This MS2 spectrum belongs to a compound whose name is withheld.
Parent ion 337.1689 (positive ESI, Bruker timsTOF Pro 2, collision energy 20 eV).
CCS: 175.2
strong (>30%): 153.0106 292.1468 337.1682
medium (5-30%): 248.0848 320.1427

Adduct [M+H]+ -> M = 337.1689 - 1.0073 = 336.1616 Da
42 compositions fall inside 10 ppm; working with C18H25ClN2O2 (+3.5 ppm; RDBE 7).
Interpreting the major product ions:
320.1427 C18H23ClNO2+, loss of ammonia (H3N)
292.1468 C17H23ClNO+, loss of formamide (or NH3 + CO) (CH3NO)
248.0848 C14H15ClNO+, loss of C4H11NO
153.0106 C8H6ClO+, loss of C10H20N2O
Annotation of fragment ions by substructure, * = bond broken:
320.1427 *C(=O)C(C)(C)CC1CCCN(C(=O)c2ccc(C)cc2Cl)C1
292.1468 *C(C)(C)CC1CCCN(C(=O)c2ccc(C)cc2Cl)C1
248.0848 *CC1CCCN(C(=O)c2ccc(C)cc2Cl)C1
153.0106 *C(=O)c1ccc(C)cc1Cl
Taken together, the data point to Cc1ccc(C(=O)N2CCCC(CC(C)(C)C(N)=O)C2)c(Cl)c1 (C18H25ClN2O2).
